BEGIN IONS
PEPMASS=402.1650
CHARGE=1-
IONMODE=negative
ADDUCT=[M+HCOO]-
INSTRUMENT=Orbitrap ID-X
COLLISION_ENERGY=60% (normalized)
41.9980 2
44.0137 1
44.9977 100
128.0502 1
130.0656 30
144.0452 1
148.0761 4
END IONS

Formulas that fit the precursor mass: C17H22F3N3O2 (+1.1 ppm), C14H23F4N3O3 (-2.1 ppm), C15H33ClNO2PS (+2.8 ppm), C11H27N5O6S (-3.9 ppm), C20H21F2N3O (+4.3 ppm); 27 CHNOPSFCl formulas within 5 ppm. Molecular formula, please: C17H22F3N3O2. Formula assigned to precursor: C18H23F3N3O4-. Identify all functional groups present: alcohol, tertiary amine, urea, benzene ring, pyrrolidine, trifluoromethyl. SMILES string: O=C(NCC1CCN(CC(F)(F)F)C1)NC1c2ccccc2CC1O.
